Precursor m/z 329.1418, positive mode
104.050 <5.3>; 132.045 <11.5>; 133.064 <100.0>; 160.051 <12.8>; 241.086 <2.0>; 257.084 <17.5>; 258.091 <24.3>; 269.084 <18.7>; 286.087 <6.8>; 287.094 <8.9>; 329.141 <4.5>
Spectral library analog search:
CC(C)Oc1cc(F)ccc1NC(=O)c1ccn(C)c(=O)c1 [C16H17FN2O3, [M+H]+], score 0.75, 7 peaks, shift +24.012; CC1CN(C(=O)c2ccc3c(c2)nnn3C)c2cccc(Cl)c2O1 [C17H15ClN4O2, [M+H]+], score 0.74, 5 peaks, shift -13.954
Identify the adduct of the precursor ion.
[M+H]+
What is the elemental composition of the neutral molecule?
C17H17FN4O2
Which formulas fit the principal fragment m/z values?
269.084 C14H10FN4O+, 257.084 C13H10FN4O+, 133.064 C9H9O+
Any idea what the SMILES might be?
C(CC)Oc1cc(F)ccc1NC(=O)c1ccc2c(c1)nnn2C
Which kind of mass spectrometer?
Bruker timsTOF Pro 2
CE:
40 eV
Collision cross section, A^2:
183.3
